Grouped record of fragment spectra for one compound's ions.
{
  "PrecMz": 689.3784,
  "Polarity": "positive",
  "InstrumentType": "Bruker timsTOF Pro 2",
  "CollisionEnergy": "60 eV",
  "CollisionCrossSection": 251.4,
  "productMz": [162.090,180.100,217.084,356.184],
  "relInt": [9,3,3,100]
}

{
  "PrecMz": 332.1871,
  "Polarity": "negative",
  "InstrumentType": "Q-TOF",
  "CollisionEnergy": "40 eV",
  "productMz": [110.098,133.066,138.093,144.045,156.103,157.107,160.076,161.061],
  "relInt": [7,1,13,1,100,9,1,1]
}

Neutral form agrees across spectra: 333.1946 from 689.3784 as [2M+Na]+; 333.1944 from 332.1871 as [M-H]-.
Q: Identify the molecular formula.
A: C19H27NO4
Q: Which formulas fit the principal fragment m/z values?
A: from the [M-H]- precursor, 156.103 C8H14NO2-; 138.093 C8H12NO-; 110.098 C7H12N-
Q: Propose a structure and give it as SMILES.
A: COc1ccccc1C(C)CC(=O)N1CCCCC1CCC(=O)O
